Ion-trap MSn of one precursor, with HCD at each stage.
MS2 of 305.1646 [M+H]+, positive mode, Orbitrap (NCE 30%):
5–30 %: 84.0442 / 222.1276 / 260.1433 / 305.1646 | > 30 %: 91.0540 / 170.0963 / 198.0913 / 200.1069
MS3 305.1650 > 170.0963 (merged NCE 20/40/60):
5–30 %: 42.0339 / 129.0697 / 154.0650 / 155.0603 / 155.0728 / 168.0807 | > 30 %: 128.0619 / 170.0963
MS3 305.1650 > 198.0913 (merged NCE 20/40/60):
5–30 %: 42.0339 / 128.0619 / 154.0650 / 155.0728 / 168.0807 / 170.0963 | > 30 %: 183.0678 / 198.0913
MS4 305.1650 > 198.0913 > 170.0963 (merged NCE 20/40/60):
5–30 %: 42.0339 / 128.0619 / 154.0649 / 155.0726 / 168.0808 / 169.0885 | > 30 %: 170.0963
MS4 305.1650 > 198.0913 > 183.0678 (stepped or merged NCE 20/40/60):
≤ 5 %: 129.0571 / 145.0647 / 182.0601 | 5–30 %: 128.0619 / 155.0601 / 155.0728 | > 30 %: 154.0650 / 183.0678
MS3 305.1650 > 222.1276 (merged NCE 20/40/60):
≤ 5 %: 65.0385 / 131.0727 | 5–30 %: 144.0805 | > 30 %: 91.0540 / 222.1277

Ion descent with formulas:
C20H21N2O+ -(C8H9NO)-> C12H12N+
C20H21N2O+ -(C7H9N)-> C13H12NO+ -(CO)-> C12H12N+
C20H21N2O+ -(C7H9N)-> C13H12NO+ -(CH3)-> C12H9NO+
- Candidate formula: C20H20N2O
- Any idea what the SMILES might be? Cn1cc(C2CCC(=O)N2Cc2ccccc2)c2ccccc21
- So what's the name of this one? 1-benzyl-5-(1-methylindol-3-yl)pyrrolidin-2-one
